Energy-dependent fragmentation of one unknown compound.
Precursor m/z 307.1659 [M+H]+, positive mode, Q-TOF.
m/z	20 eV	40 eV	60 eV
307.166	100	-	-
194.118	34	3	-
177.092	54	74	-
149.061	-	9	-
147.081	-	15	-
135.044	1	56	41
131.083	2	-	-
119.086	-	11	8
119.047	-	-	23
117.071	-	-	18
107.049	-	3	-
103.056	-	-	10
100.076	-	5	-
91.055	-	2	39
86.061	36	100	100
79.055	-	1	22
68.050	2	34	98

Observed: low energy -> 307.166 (C16H23N2O4+) base peak; high energy -> 86.061 (C4H8NO+) base peak.
Can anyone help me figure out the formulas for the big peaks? 194.118 C11H16NO2+, 177.092 C11H13O2+, 147.081 C10H11O+, 119.086 C9H11+, 117.071 C9H9+, 86.061 C4H8NO+, 79.055 C6H7+, 68.050 C4H6N+. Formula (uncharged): C16H22N2O4. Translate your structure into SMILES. CC(C)(CNC(=O)C1CC(O)CN1)c1ccc2c(c1)OCO2.
